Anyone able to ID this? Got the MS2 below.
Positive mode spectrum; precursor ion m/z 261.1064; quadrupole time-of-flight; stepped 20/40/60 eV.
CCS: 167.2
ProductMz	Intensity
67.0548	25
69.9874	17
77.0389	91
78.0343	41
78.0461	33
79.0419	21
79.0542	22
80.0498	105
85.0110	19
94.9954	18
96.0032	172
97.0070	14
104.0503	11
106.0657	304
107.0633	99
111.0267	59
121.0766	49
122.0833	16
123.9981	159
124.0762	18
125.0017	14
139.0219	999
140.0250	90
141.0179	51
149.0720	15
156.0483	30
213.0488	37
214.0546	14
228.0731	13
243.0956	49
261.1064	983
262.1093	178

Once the [M+H]+ adduct is accounted for, M = 261.1064 - 1.0073 = 260.0991 Da.
25 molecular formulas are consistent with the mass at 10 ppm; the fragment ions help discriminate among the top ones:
C11H17FN2O2S -1.4 ppm, 78%
C14H16N2OS +3.0 ppm, 80%
C12H21O2PS -3.3 ppm, 57%
C13H21ClOS -4.0 ppm, 57%
C11H20N2OS2 -9.9 ppm, 77%
Candidate C14H16N2OS preferred (+3.0 ppm, RDBE 8); candidates such as C11H17FN2O2S achieve the same coverage only with more heteroatom kinds.
Proposed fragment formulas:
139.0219 C7H7OS+, loss of C7H10N2
123.9981 C6H4OS+, loss of C8H13N2
106.0657 C7H8N+, loss of C7H9NOS
96.0032 C5H4S+, loss of C9H13N2O
80.0498 C5H6N+, loss of C9H11NOS
Compound: CCc1ccc(C(=O)NC(C)c2cccnc2)s1; Formula: C14H16N2OS
